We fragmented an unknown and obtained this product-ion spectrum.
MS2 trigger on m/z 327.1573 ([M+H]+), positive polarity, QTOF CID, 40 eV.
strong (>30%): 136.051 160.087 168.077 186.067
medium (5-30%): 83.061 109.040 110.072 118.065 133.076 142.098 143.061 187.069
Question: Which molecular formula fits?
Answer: C16H18N6O2
Question: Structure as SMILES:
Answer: COCCn1cc(NC(=O)Nc2ccn(-c3ccccc3)n2)cn1
Question: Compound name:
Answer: 3-[1-(2-methoxyethyl)-1H-pyrazol-4-yl]-1-(1-phenyl-1H-pyrazol-3-yl)urea
